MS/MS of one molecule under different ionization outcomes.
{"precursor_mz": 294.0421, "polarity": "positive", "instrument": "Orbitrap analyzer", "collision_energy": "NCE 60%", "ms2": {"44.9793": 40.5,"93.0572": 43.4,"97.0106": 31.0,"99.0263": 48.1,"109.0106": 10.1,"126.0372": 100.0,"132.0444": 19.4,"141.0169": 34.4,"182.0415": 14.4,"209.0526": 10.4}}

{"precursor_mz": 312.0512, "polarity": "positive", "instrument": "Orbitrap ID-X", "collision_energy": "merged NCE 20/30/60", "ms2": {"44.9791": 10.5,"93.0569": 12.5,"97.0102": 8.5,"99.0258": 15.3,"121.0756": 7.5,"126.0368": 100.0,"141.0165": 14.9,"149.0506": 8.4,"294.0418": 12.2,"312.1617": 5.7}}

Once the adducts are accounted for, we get 311.0454 from 294.0421 as [M+H-H2O]+, 311.0439 from 312.0512 as [M+H]+.
Formula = C14H14FNO2S2
Fragments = from the [M+H]+ precursor, 294.0418 C14H13FNOS2+; 141.0165 C7H6FS+; 126.0368 C6H8NS+; 99.0258 C5H7S+; 44.9791 CHS+
Smiles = O=C(CSc1ccc(F)cc1)NCC(O)c1ccsc1
